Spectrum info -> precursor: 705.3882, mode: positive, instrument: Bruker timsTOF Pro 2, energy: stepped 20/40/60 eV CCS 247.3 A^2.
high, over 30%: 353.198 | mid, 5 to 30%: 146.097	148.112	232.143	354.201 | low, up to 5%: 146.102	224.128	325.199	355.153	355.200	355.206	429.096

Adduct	[2M+H]+
Neutral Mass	352.1899
Formula	C20H24N4O2
Fragments	353.198 C20H25N4O2+; 232.143 C13H18N3O+; 148.112 C10H14N+; 146.097 C10H12N+
Smiles	CCn1cnc2c(c1=O)CCN(C1CCCN(c3ccccc3)C1=O)C2
